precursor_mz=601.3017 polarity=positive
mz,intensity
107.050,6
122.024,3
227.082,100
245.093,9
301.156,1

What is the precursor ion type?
[2M+H]+
Give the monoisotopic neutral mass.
300.1474
Best-fit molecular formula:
C17H20N2O3
What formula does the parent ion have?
C34H41N4O6+
Main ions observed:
245.093 C13H13N2O3+, 227.082 C13H11N2O2+, 122.024 C6H4NO2+, 107.050 C7H7O+
Structural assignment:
CC(C)(C)OCc1ccc(NC(=O)c2cc[nH]c(=O)c2)cc1
Instrument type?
Bruker timsTOF Pro 2
Energy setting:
40 eV
CCS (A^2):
192.5
